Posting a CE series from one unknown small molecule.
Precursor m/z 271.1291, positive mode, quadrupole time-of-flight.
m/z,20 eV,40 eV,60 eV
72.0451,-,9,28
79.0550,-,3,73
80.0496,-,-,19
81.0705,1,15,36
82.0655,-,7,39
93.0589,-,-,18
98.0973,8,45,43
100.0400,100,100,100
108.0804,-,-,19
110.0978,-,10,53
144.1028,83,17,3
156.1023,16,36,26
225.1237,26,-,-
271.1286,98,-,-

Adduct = [M+H]+
Fragments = 225.1237 C11H17N2O3+, 156.1023 C8H14NO2+, 144.1028 C7H14NO2+, 110.0978 C7H12N+, 108.0804 C7H10N+, 100.0400 C4H6NO2+, 98.0973 C6H12N+, 93.0589 C6H7N+
Formula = C12H18N2O5
Smiles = CN1C(=O)OCC1C(=O)N1CCC(C)(C(=O)O)CC1
Name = 4-methyl-1-(3-methyl-2-oxo-1,3-oxazolidine-4-carbonyl)piperidine-4-carboxylic acid
